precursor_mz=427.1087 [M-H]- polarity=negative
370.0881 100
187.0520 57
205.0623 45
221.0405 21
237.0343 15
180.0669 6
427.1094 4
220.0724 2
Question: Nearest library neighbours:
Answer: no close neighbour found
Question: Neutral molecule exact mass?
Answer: 428.1154
Question: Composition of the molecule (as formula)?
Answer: C20H20N4O5S
Question: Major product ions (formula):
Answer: 370.0881 C18H16N3O4S-, 205.0623 C10H9N2O3-, 187.0520 C10H7N2O2-
Question: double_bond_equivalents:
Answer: 13
Question: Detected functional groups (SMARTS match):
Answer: amide; imide; methoxy; urea; thioether; benzene ring
Question: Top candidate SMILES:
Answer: CNC(=O)NC(=O)C(Sc1nnc(-c2cc(OC)cc(OC)c2)o1)c1ccccc1
Question: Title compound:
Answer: 1-(2-{[5-(3,5-dimethoxyphenyl)-1,3,4-oxadiazol-2-yl]sulfanyl}-2-phenylacetyl)-3-methylurea
Question: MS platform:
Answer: Bruker timsTOF Pro 2
Question: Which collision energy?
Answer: 20 eV
Question: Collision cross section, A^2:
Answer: 202.7
